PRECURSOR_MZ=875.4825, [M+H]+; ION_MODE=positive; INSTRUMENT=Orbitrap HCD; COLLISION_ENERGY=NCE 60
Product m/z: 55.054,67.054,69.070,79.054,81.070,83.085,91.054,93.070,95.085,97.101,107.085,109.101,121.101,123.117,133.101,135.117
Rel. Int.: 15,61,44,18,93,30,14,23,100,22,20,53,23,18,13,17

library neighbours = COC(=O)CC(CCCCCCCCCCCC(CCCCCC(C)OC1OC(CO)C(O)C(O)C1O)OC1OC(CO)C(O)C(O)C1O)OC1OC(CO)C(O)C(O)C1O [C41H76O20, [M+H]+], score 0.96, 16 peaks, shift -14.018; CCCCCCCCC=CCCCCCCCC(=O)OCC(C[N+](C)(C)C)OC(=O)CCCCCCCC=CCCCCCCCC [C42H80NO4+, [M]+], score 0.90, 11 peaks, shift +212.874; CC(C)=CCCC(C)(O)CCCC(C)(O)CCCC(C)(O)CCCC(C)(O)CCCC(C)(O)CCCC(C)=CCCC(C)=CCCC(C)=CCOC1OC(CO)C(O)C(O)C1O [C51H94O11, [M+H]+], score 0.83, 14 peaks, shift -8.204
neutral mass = 874.4773
formula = C40H74O20
fragments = 109.101 C8H13+; 95.085 C7H11+; 81.070 C6H9+; 69.070 C5H9+; 67.054 C5H7+
rdbe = 4
class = Fatty Acyls / Fatty acyl glycosides
smiles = CC(CCCCCC(CCCCCCCCCCCC(CC(=O)O)OC1OC(CO)C(O)C(O)C1O)OC1OC(CO)C(O)C(O)C1O)OC1OC(CO)C(O)C(O)C1O
